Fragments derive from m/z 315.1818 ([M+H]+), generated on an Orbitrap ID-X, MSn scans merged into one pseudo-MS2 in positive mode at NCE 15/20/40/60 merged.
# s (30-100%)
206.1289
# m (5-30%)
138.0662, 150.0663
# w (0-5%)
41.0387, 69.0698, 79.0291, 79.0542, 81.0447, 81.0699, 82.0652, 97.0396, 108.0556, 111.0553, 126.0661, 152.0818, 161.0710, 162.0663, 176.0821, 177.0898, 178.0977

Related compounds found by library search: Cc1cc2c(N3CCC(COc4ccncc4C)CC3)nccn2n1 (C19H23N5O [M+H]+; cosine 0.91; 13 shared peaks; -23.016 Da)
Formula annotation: C17H22N4O2
Anyone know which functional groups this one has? methoxy, pyridine, piperidine
Structure, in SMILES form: COc1nccnc1N1CCC(COc2ncccc2C)CC1
